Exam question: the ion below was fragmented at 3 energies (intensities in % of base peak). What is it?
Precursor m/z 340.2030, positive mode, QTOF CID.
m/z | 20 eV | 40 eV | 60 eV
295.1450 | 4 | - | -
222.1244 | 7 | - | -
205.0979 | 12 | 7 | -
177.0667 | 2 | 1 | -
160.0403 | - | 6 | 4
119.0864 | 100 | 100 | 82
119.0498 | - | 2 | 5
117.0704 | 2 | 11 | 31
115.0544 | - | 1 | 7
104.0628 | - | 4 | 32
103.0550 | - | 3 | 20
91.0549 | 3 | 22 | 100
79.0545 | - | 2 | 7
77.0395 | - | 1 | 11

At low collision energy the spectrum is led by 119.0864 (C9H11+); at high energy, 91.0549 (C7H7+) takes over.
Q: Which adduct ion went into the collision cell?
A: [M+H]+
Q: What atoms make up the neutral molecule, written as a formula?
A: C20H25N3O2
Q: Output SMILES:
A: N(Cc1ccc(CC)cc1)C(=O)NCc1cccc(C(=O)NCC)c1
